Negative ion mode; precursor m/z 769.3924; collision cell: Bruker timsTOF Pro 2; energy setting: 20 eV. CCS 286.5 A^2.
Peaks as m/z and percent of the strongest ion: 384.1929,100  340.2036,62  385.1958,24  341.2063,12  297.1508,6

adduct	[2M-H]-
neutral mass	385.2002
formula	C21H27N3O4
smiles	COc1cccc(C(C(=O)O)N2CC3CCCC3(c3nc(C(C)C)no3)C2)c1
